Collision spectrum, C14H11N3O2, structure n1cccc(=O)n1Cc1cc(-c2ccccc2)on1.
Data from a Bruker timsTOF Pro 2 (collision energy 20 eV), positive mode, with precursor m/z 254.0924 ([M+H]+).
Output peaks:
>30%: 109.040 [C5H5N2O+] 226.098 [C13H12N3O+] | 5-30%: 254.093 [C14H12N3O2+] 105.034 158.061 [C10H8NO+] 103.055 81.046 [C4H5N2+]
